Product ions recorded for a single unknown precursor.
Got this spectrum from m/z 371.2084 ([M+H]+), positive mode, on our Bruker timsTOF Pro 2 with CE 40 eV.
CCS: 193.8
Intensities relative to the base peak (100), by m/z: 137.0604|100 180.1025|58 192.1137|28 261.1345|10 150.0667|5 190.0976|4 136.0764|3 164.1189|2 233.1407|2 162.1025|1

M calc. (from [M+H]+): 371.2084 - 1.0073 = 370.2011 Da
With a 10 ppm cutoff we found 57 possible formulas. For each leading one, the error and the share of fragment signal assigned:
C13H26N10OS -0.1 ppm, 100%
C20H26N4O3 +1.7 ppm, 100%
C18H31N2O4P -2.8 ppm, 100%
C19H31ClN2O3 -3.2 ppm, 100%
Rather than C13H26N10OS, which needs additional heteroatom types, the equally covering C20H26N4O3 is selected (+1.7 ppm, RDBE 10).
Assign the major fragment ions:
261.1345 C13H17N4O2+, loss of C7H10O
192.1137 C10H14N3O+, loss of C10H13NO2
190.0976 C10H12N3O+, loss of C10H15NO2
180.1025 C10H14NO2+, loss of C10H13N3O
150.0667 C7H8N3O+, loss of C13H19NO2
137.0604 C8H9O2+, loss of C12H18N4O
Cleavage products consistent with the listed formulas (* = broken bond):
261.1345 *C(=O)N1CCOC(c2ccnc(N3CCCC3)n2)C1
137.0604 *C(=O)c1oc(CC)cc1C
Hence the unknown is CCc1cc(C)c(C(=O)N2CCOC(c3ccnc(N4CCCC4)n3)C2)o1, corresponding to C20H26N4O3.
